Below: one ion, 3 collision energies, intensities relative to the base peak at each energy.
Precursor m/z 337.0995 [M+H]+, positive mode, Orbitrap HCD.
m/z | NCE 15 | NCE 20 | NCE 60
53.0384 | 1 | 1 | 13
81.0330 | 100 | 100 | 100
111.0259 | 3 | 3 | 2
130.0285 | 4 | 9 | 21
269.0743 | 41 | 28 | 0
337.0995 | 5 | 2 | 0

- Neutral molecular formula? C19H16N2O2S
- Structure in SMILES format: N#Cc1cccc(C(=O)N(CCc2cccs2)Cc2ccco2)c1
